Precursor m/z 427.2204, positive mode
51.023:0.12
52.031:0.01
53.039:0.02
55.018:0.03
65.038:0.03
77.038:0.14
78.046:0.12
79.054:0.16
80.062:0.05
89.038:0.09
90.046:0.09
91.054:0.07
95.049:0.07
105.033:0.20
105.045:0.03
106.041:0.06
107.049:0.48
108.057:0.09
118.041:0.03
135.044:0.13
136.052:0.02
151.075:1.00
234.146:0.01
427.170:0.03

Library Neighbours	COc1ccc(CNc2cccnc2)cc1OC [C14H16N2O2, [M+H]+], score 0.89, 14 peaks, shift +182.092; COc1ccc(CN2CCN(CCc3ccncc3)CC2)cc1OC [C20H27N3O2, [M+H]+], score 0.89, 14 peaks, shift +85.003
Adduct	[M+H]+
Neutral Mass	426.2128
Candidate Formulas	C20H26N8O3 (+0.8 ppm), C21H34ClF3O3 (-4.1 ppm), C14H28F2N8O5 (-4.6 ppm); 53 CHNOPSFCl formulas within 5 ppm
Formula	C20H26N8O3
Fragments	151.075 C9H11O2+; 107.049 C7H7O+; 105.033 C7H5O+
Diagnostic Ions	107.049 = hydroxybenzyl, 91.054 = benzyl/tropylium, 77.038 = phenyl
Groups	methoxy, urea, benzene ring, piperazine, pyrimidine
Smiles	c1(OC)ccc(CNC(=O)N2CCN(c3ncnc4c3nnn4CC)CC2)cc1OC
Instrument	Orbitrap ID-X, MSn scans merged into one pseudo-MS2
Collision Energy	stepped or merged NCE 20/30/40/60
